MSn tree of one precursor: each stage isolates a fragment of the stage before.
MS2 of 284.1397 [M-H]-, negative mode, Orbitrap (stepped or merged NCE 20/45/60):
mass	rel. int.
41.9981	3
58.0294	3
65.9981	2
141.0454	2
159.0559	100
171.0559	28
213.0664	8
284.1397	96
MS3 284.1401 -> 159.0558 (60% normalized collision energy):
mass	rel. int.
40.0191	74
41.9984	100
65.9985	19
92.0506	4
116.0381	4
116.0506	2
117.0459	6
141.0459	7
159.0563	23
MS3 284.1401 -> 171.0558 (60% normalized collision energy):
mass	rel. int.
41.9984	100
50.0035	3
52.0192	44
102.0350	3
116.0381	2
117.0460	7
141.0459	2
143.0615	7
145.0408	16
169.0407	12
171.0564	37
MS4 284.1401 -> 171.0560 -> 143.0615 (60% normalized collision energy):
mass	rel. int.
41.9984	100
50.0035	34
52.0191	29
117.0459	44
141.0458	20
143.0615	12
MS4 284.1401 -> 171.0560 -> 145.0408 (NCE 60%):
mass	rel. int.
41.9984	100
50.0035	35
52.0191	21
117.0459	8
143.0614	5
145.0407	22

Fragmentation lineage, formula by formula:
C16H18N3O2- -(C7H11NO)-> C9H7N2O-
C16H18N3O2- -(C6H11NO)-> C10H7N2O- -(CO)-> C9H7N2-
C16H18N3O2- -(C6H11NO)-> C10H7N2O- -(C2H2)-> C8H5N2O-
formula	C16H19N3O2
smiles	CC1CC1NC(=O)CCCc1nc2ccccc2c(=O)[nH]1
